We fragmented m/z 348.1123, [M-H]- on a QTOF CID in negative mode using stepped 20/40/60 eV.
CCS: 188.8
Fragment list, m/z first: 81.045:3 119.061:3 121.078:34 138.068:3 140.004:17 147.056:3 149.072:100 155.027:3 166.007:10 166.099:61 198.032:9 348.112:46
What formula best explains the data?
C17H20ClN3O3
Deduced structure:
COc1cccc(Cl)c1CC(=O)NC1(c2nc(C)c[nH]2)CCOC1
